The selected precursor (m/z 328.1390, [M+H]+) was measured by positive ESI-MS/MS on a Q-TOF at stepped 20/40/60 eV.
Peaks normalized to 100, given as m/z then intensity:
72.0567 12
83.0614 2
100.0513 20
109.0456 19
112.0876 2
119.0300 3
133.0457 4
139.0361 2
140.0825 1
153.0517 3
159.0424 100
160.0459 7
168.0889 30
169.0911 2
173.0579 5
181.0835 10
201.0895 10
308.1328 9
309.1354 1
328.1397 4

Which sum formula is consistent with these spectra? C14H16F3N5O. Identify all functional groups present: amide, benzene ring, trifluoromethyl. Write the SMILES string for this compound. n1(CC(=O)NC(C)(C)Cc2ccc(C(F)(F)F)cc2)cnnn1. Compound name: N-{2-methyl-1-[4-(trifluoromethyl)phenyl]propan-2-yl}-2-(1H-1,2,3,4-tetrazol-1-yl)acetamide.
